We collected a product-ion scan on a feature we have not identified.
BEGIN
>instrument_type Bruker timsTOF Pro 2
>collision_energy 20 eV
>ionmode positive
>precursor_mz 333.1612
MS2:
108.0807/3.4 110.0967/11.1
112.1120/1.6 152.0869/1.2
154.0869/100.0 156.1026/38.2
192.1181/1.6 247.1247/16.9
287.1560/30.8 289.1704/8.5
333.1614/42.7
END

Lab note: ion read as [M+H]+, so M = 333.1612 - 1.0073 = 332.1539 Da.
Mass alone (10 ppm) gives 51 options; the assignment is C18H21FN2O3, error +0.9 ppm, RDBE 9.
Interpretation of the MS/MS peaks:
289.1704 C17H22FN2O+, loss of carbon dioxide (CO2)
287.1560 C17H20FN2O+, loss of formic acid (or H2O + CO) (CH2O2)
247.1247 C14H16FN2O+, loss of C4H6O2
156.1026 C8H14NO2+, loss of C10H8FNO
110.0967 C7H12N+, loss of C11H10FNO3
108.0807 C7H10N+, loss of C11H12FNO3
For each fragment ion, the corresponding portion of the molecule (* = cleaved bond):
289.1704 *C1CCC(C(=O)N2CCc3ccc(F)cc3C2)N1C1CC1
287.1560 *C1CCC(C(=O)N2CCc3ccc(F)cc3C2)N1C1CC1
156.1026 *C1CCC(C(=O)O)N1C1CC1
110.0967 *C1CCC(*)N1C1CC1
Output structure O=C(O)C1CCC(C(=O)N2CCc3ccc(F)cc3C2)N1C1CC1, formula C18H21FN2O3.
